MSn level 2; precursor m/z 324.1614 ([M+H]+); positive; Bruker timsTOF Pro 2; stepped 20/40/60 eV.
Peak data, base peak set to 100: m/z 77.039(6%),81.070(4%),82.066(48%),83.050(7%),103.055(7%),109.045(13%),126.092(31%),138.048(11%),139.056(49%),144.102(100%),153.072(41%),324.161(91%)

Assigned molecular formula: C17H22FNO4
What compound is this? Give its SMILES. COc1cccc(CCC(=O)N2CCC(CC(=O)O)CC2)c1F
Molecule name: 2-{1-[3-(2-fluoro-3-methoxyphenyl)propanoyl]piperidin-4-yl}acetic acid
